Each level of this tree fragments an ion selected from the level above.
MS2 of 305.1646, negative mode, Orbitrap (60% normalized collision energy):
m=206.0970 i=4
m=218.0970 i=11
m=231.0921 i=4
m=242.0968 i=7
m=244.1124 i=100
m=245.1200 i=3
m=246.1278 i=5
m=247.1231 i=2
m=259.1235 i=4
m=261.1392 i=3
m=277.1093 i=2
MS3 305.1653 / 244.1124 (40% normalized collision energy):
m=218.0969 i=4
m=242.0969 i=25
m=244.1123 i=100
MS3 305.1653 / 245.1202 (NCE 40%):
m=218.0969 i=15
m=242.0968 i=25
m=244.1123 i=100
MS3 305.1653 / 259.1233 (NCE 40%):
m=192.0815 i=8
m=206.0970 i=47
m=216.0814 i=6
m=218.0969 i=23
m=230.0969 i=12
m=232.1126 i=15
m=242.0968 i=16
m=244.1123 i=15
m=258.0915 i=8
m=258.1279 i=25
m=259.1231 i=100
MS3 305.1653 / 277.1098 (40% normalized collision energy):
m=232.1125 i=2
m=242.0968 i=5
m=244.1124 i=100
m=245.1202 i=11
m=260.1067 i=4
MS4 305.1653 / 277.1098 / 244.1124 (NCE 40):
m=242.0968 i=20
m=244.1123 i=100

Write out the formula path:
C20H21N2O-, minus C2H7NO gives C18H14N-
C20H21N2O-, minus C2H6NO gives C18H15N-
C20H21N2O-, minus C2H6O gives C18H15N2-
adduct	[M-H]-
formula	C20H22N2O
name	CASIN
smiles	OCCNC1CCCc2c1[nH]c1ccc(-c3ccccc3)cc21
